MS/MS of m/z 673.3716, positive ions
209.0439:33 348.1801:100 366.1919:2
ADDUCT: [2M+Na]+
NEUTRAL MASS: 325.1903
FORMULA: C18H23N5O
RDBE: 10
GROUPS: urea, pyridine, pyrazole
SMILES: CC(C)C1N(C(=O)Nc2ccc(-n3cccn3)nc2)CC12CCC2
INSTRUMENT: Bruker timsTOF Pro 2
COLLISION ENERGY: 40 eV
CCS: 262.9
